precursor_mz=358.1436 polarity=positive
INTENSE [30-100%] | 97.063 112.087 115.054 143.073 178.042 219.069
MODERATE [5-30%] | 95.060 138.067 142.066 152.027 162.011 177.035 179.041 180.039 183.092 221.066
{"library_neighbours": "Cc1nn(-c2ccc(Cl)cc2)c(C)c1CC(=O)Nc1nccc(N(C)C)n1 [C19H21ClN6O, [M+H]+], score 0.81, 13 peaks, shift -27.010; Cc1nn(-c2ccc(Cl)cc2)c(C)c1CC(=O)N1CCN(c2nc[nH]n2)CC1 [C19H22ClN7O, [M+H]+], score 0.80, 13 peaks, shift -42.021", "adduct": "[M+H]+", "formula": "C18H20ClN5O", "precursor_ion": "C18H21ClN5O+", "fragments": "219.069 C12H12ClN2+; 183.092 C12H11N2+; 112.087 C5H10N3+", "smiles": "Cc1cc(NC(=O)Cc2c(C)nn(-c3ccc(Cl)cc3)c2C)n(C)n1", "instrument": "Bruker timsTOF Pro 2", "collision_energy": "60 eV", "ccs": "193.9"}
